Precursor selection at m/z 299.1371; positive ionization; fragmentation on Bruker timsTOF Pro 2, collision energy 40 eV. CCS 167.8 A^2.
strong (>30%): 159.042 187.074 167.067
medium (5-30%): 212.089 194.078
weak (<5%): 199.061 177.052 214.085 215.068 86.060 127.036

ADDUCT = [M+H]+
FORMULA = C15H17F3N2O
SMILES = CC(CC#N)NC(=O)C(C)(C)c1cccc(C(F)(F)F)c1
